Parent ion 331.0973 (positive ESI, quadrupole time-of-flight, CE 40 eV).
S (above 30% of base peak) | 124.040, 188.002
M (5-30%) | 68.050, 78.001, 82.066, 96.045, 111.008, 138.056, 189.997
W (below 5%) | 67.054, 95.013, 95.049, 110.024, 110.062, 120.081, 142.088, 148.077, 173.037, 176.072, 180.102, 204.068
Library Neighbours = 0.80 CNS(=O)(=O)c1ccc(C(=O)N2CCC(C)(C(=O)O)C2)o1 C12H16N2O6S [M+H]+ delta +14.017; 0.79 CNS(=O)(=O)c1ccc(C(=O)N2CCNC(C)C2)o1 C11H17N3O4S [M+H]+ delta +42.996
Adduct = [M+H]+
Neutral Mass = 330.0886
Formula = C13H18N2O6S
Groups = ester, amide, methoxy, sulfonamide, pyrrolidine, furan
Smiles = CNS(=O)(=O)c1ccc(C(=O)N2CC(C)C(C(=O)OC)C2)o1
